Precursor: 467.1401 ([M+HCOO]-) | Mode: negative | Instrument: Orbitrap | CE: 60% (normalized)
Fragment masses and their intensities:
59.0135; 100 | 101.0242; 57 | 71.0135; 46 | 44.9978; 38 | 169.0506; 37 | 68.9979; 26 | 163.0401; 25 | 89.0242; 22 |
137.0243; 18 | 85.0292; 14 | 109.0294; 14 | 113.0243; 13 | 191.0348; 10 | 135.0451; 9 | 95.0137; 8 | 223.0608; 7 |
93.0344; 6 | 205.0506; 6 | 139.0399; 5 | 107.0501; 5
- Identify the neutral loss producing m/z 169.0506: C10H18O10
- Characteristic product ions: 113.0243 = hexuronic-acid or hexose ring fragment; 59.0135 = acetate or sugar cross-ring ion
- So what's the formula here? C17H26O12
- Which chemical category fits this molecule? Lipids and lipid-like molecules > Prenol lipids > Terpene glycosides
- Present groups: ester; alcohol; methoxy; glycoside
- Molecule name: Lamiide
- Top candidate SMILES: C1(C)(O)C(O)CC2(O)C(C(=O)OC)=COC(OC3OC(CO)C(O)C(O)C3O)C21
